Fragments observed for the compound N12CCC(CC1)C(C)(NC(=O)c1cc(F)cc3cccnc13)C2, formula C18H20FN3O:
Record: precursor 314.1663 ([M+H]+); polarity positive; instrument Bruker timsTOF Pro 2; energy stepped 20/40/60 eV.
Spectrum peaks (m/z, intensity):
major [over 30%] | 173.0515 [C10H6FN2+], 314.1669 [C18H21FN3O+]
moderate [5 to 30%] | 124.1124 [C8H14N+], 142.1232, 146.0405 [C9H5FN+], 174.0355 [C10H5FNO+], 191.0621 [C10H8FN2O+]
minor [up to 5%] | 82.0652 [C5H8N+], 84.0809 [C5H10N+], 95.0856 [C7H11+], 96.0809 [C6H10N+], 109.0887 [C7H11N+], 112.1124 [C7H14N+]
